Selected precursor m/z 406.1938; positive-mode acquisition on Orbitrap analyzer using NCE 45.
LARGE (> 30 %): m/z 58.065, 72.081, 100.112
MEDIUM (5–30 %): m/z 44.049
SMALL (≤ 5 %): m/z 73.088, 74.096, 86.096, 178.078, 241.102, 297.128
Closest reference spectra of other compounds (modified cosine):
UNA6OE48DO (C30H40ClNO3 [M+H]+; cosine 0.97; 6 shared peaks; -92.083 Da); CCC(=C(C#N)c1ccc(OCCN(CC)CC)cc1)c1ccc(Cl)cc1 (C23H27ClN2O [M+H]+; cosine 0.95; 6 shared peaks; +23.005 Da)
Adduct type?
[M+H]+
Formula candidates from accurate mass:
C15H27N5O8 (+1.4 ppm), C26H28ClNO (+1.4 ppm), C18H26F3N3O4 (-2.5 ppm), C16H34ClFNO5P (+4.5 ppm), C21H28ClF4N (+4.6 ppm); 50 CHNOPSFCl formulas within 5 ppm
Suggest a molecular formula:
C26H28ClNO
Top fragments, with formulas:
100.112 C6H14N+; 72.081 C4H10N+; 58.065 C3H8N+
Based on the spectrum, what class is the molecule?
Phenylpropanoids and polyketides > Stilbenes
Structural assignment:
CCN(CC)CCOc1ccc(C(=C(Cl)c2ccccc2)c2ccccc2)cc1
Name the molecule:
Enclomiphene
